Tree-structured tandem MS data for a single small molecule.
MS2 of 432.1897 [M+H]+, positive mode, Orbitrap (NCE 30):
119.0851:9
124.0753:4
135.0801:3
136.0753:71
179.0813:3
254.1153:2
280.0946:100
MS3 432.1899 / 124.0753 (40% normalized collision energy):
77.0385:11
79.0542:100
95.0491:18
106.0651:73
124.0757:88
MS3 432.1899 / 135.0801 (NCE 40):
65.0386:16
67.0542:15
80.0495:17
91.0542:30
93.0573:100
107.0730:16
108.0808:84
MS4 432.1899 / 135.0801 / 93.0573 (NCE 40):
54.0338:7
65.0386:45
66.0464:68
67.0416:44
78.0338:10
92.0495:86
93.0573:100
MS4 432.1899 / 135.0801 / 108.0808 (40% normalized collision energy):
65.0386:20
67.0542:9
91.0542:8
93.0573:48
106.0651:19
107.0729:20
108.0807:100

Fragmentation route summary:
C23H25F3N3O2+, minus C16H15F3N2O gives C7H10NO+
Molecular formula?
C23H24F3N3O2
Compound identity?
DM-01
Output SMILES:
Cc1cc(C)c(CNC(=O)c2c(C)cn(Cc3ccc(C(F)(F)F)cc3)c2C)c(=O)[nH]1
